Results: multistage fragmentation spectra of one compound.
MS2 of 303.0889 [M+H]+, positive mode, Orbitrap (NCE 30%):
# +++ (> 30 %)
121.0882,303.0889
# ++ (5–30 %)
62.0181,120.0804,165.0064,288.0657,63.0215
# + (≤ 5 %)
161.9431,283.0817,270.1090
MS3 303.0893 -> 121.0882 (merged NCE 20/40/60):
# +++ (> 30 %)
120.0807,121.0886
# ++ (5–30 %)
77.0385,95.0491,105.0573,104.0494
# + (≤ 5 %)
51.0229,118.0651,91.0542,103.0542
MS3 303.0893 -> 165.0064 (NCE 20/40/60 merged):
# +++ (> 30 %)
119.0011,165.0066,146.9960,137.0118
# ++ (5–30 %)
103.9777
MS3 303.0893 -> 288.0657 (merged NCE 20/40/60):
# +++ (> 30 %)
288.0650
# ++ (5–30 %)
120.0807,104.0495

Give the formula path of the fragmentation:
C12H14F3N4S+ -(CH3)-> C11H11F3N4S+
{"formula": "C12H13F3N4S", "smiles": "CN(C)c1cccc(-n2c(C(F)(F)F)nn(C)c2=S)c1"}
